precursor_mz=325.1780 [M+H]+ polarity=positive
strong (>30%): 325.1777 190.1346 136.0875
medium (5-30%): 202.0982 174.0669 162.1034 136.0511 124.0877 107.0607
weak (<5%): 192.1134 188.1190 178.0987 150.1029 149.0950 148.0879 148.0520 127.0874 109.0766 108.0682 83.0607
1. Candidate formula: C17H20N6O
2. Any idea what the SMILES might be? Cc1cc(N2CCC(n3c(=O)[nH]c4cccnc43)CC2)nc(C)n1
3. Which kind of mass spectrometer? Bruker timsTOF Pro 2
4. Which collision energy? 40 eV
5. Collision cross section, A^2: 183.7
